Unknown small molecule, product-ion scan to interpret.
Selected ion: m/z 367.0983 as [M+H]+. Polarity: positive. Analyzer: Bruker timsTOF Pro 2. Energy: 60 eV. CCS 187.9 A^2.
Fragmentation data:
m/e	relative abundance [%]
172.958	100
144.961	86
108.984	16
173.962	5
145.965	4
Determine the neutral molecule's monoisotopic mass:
366.0902
Which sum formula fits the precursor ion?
C18H21Cl2N2O2+
Key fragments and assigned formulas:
144.961 C6H3Cl2+, 108.984 C6H2Cl+
Note: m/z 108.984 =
C6H2Cl+
Seeing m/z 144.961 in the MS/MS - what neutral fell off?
C12H18N2O2
Molecular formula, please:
C18H20Cl2N2O2
Equivalents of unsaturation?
9
Substructures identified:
amide; methoxy; tertiary amine; benzene ring; aryl chloride
Q: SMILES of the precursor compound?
COc1cccc(C(CNC(=O)c2cc(Cl)ccc2Cl)N(C)C)c1
